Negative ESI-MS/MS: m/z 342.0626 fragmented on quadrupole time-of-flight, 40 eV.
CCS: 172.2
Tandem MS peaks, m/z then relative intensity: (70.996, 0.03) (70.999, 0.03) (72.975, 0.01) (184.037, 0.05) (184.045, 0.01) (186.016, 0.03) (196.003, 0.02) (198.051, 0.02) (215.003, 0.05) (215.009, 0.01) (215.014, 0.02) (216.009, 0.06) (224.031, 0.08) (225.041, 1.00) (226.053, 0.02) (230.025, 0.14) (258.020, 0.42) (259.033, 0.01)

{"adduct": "[M-H]-", "formula": "C13H12F3N5OS", "smiles": "Cn1nnnc1SC1CCN(c2ccc(C(F)(F)F)cc2)C1=O"}
